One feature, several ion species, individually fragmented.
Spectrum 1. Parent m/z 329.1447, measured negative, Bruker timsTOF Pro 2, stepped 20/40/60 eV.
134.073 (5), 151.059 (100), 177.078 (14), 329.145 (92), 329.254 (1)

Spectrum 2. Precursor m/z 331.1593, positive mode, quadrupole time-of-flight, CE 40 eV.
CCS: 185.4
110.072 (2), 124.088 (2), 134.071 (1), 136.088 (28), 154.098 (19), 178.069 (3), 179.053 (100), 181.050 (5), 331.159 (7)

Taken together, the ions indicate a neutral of 330.1520 from 329.1447 as [M-H]-; 330.1520 from 331.1593 as [M+H]+.
Formula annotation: C17H22N4OS. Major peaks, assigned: from the [M+H]+ precursor, 179.053 C10H11OS+; 178.069 C10H12NS+; 136.088 C7H10N3+. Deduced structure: Cc1nnc2n1CC(NC(=O)c1cc3c(s1)CCCCC3)CC2.
